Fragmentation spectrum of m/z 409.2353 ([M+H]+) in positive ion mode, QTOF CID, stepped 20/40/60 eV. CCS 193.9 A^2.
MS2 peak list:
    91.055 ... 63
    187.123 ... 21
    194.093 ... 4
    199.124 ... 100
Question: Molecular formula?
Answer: C22H28N6O2
Question: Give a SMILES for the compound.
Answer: Cc1noc(C2CCCN(C(=O)NCc3c(C)nn(Cc4ccccc4)c3C)C2)n1
